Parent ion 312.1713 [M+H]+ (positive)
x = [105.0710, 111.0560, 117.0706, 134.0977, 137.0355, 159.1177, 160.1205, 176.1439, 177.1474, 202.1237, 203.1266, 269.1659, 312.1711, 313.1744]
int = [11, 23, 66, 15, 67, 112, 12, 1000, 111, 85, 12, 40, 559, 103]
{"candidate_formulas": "C18H21N3O2 (+2.1 ppm), C17H26ClNO2 (-3.8 ppm), C11H26FN5S2 (+8.5 ppm), C15H25N3O2S (-8.8 ppm), C12H26ClN3O4 (+9.1 ppm); 26 CHNOPSFCl formulas within 10 ppm", "formula": "C18H21N3O2", "neutral_losses": "CHNO (isocyanic acid) to 269.1659", "smiles": "CCCC1c2ccccc2CCN1C(=O)c1cc(C(N)=O)c[nH]1", "instrument": "Bruker timsTOF Pro 2", "collision_energy": "20 eV", "ccs": "180.7"}
